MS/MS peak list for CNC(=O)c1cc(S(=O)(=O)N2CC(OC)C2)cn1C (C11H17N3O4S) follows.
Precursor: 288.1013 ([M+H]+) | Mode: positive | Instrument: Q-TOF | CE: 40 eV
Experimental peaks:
153.0664(100.0) 78.0339(12.9)(C5H4N+) 96.0449(11.7) 124.0397(10.0) 80.0495(7.0)(C5H6N+) 82.0287(6.0) 201.0332(5.6)(C7H9N2O3S+) 94.0293(5.4) 137.0710(4.9)(C7H9N2O+) 84.0445(3.8)(C4H6NO+) 106.0294(3.4)(C6H4NO+) 109.0766(2.7)(C6H9N2+) 121.0396(2.4)(C6H5N2O+)
Collision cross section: 165.7
